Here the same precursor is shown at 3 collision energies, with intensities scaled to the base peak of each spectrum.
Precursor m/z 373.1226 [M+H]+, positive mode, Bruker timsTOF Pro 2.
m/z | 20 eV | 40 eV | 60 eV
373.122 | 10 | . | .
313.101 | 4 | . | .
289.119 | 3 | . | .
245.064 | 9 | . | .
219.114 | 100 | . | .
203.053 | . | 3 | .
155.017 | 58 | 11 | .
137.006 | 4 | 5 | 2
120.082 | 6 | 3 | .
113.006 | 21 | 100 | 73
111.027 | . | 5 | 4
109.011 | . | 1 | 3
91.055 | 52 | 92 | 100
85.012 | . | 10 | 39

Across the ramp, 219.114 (C12H15N2O2+) is the base peak at the low end and 91.055 (C7H7+) at the high end.
Question: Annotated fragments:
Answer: 219.114 C12H15N2O2+; 155.017 C7H7O2S+; 91.055 C7H7+; 85.012 C4H5S+
Question: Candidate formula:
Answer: C19H20N2O4S
Question: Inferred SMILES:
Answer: O=C(O)CC(NC(=O)C1CC(=O)N(Cc2ccccc2)C1)c1cccs1
